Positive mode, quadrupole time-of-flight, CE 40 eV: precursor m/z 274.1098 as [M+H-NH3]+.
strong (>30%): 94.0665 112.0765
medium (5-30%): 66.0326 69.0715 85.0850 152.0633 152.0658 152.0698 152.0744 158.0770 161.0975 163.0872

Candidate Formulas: C12H22N2O4S (-3.3 ppm), C11H20FN4O2P (-5.9 ppm), C7H17F3N6O3 (-8.1 ppm); 29 CHNOPSFCl formulas within 10 ppm
Formula: C12H22N2O4S
Fragments: 152.0698 C8H10NO2+, 112.0765 C6H10NO+, 94.0665 C6H8N+
Smiles: CC(C)CS(=O)(=O)CC(=O)N1CCCC(C(N)=O)C1
